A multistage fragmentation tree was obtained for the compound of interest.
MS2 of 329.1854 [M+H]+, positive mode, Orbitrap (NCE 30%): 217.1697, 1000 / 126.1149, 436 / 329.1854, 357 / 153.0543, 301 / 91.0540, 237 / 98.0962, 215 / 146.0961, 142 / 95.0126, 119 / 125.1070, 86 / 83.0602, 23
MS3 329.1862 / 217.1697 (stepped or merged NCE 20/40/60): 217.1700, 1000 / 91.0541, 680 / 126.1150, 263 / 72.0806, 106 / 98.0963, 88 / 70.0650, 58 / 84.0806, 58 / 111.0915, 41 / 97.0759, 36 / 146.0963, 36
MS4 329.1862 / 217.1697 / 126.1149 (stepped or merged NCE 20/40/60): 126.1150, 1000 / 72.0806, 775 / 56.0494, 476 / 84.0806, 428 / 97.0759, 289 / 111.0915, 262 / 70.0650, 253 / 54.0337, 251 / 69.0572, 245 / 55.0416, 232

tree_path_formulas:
C19H25N2O3+, minus C5H4O3 gives C14H21N2+, minus C7H7 gives C7H14N2+
Anyone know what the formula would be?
C19H24N2O3
Elucidated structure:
CC(CN1CCN(Cc2ccccc2)CC1)OC(=O)c1ccco1
Substance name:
2-(4-benzyl-1-piperazinyl)-1-methylethyl 2-furoate
